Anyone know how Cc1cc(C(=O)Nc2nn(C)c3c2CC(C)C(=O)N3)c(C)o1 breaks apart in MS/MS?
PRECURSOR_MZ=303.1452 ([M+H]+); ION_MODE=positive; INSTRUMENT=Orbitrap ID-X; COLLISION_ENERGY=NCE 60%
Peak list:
# MZ|Relative intensity
43.018|9
53.039|7
81.034|19
95.049|2
123.044|100
181.109|3
